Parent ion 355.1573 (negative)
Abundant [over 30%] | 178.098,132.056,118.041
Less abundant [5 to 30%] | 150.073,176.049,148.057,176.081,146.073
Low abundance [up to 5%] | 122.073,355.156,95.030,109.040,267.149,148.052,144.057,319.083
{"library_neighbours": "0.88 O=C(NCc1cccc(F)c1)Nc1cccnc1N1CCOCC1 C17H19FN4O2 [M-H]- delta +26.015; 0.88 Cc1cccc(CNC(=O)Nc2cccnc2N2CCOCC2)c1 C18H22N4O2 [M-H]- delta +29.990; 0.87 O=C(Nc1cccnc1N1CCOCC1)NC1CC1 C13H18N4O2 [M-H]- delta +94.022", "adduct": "[M-H]-", "candidate_formulas": "C15H26F2O7 (-0.2 ppm), C11H22F6N4O2 (-0.3 ppm), C19H21FN4O2 (-0.8 ppm), C10H23F2N8O2P (-1.1 ppm), C21H25ClN2O (-2.7 ppm); 58 CHNOPSFCl formulas within 10 ppm", "formula": "C19H21FN4O2", "groups": "urea, benzene ring, pyridine, morpholine, aryl fluoride", "smiles": "O=C(Nc1cccnc1N1CCOCC1)NC1CC1c1cccc(F)c1", "instrument": "Bruker timsTOF Pro 2", "collision_energy": "stepped 20/40/60 eV", "ccs": "200.6"}
